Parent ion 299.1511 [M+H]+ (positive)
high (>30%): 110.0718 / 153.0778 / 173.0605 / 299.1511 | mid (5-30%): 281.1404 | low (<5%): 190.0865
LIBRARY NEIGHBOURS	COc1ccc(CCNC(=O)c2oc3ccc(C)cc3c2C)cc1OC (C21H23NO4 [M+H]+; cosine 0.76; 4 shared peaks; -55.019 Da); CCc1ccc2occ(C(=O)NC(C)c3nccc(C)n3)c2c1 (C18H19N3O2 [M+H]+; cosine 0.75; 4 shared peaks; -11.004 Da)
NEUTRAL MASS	298.1430
CANDIDATE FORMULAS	C14H23N2O3P (-2.7 ppm), C16H18N4O2 (+2.8 ppm), C11H24FN2O4P (-6.5 ppm), C9H15FN10O (+8.0 ppm); 28 CHNOPSFCl formulas within 10 ppm
FORMULA	C16H18N4O2
FRAGMENTS	173.0605 C11H9O2+; 153.0778 C6H9N4O+; 110.0718 C5H8N3+
GROUPS	amide; benzene ring; furan
SMILES	Cc1nc(CCNC(=O)c2oc3c(C)cccc3c2C)n[nH]1
INSTRUMENT	Bruker timsTOF Pro 2
COLLISION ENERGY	20 eV
CCS	176.6
